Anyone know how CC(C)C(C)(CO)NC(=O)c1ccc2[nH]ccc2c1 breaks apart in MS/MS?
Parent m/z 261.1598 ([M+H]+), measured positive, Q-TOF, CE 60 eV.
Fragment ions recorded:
89.0391 38
91.0551 58
116.0504 100
118.0660 51
144.0451 7
CCS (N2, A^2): 162.6
